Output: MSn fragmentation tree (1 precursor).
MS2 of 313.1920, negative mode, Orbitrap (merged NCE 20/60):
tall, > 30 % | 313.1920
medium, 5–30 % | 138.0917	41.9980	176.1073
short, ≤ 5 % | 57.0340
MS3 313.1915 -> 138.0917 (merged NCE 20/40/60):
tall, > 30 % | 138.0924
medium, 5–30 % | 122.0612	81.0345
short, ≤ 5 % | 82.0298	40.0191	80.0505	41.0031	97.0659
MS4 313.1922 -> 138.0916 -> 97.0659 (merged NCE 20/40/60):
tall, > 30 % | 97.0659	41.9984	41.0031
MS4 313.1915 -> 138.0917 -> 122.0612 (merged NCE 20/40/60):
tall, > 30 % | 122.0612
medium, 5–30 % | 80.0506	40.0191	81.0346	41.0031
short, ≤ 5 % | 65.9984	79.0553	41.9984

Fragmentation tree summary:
C19H25N2O2- -(C11H13NO)-> C8H12NO- -(C2H3N)-> C6H9O-
C19H25N2O2- -(C11H13NO)-> C8H12NO- -(CH4)-> C7H8NO-
Question: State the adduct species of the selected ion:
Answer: [M-H]-
Question: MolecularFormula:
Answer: C19H26N2O2
Question: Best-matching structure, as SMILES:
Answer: C(=O)(NNC1=CC(=O)CC(C)(C)C1)c1ccc(C(C)(C)C)cc1
Question: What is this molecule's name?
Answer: 4-tert-butyl-N'-(5,5-dimethyl-3-oxo-1-cyclohexen-1-yl)benzohydrazide
